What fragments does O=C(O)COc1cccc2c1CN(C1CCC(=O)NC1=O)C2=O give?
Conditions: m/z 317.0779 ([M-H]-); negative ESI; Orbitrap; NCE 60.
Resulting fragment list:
<pre>
41.9981(10)
70.0293(6)
112.0399(4)
146.0242(23)
148.0398(6)
160.0397(70)
172.0397(3)
186.0553(11)
188.0346(15)
196.0397(3)
198.0553(3)
213.0425(34)
214.0503(100)
216.0658(7)
259.0721(2)
</pre>
